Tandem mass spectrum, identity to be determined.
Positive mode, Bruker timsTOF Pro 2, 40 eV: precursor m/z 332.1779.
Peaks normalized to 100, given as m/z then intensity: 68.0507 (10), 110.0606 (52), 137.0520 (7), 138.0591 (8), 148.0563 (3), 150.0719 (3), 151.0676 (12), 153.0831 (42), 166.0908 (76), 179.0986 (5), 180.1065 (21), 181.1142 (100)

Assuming [M+H]+, what neutral mass results? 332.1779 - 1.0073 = 331.1706 Da.
Formula: C18H22FN3O2, +3.1 ppm, RDBE 9 (one of 36 candidates at 10 ppm).
Main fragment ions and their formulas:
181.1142 C10H14FN2+, loss of C8H9NO2
180.1065 C10H13FN2+, loss of C8H10NO2
179.0986 C10H12FN2+, loss of C8H11NO2
166.0908 C9H11FN2+, loss of C9H12NO2
153.0831 C8H10FN2+, loss of C10H13NO2
151.0676 C8H8FN2+, loss of C10H15NO2
138.0591 C7H7FN2+, loss of C11H16NO2
137.0520 C7H6FN2+, loss of C11H17NO2
68.0507 C4H6N+, loss of C14H17FN2O2
For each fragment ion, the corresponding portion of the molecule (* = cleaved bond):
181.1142 *N1CCCN(C)c2ccc(F)cc21
180.1065 *N1CCCN(C)c2ccc(F)cc21
179.0986 *N1CCCN(C)c2ccc(F)cc21
166.0908 *N1CCCN(*)c2cc(F)ccc21
Formula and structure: C18H22FN3O2; Cc1noc(C)c1CCC(=O)N1CCCN(C)c2ccc(F)cc21
